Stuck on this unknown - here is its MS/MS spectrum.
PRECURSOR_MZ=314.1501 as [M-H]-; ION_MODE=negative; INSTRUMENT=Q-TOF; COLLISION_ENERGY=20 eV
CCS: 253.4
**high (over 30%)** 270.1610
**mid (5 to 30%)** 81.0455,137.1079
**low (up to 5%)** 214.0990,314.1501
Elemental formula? C17H21N3O3
Identify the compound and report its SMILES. Cc1c(C(=O)Nc2ccccc2CC(=O)O)cnn1C(C)(C)C
